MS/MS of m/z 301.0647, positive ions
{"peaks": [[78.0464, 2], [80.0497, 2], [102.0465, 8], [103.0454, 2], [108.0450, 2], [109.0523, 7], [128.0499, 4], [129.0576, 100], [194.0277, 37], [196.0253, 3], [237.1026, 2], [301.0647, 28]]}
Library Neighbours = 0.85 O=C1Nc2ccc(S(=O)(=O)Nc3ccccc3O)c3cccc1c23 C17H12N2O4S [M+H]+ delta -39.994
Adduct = [M+H]+
Formula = C15H12N2O3S
Precursor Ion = C15H13N2O3S+
Fragments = 194.0277 C9H8NO2S+, 129.0576 C9H7N+, 128.0499 C9H6N+, 109.0523 C6H7NO+
Rdbe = 11
Groups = phenol; aniline nitrogen; sulfonamide; benzene ring; pyridine
Smiles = O=S(=O)(Nc1ccccc1O)c1cccc2ncccc12
Instrument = Bruker timsTOF Pro 2
Collision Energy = 20/40/60 eV combined
Ccs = 163.2
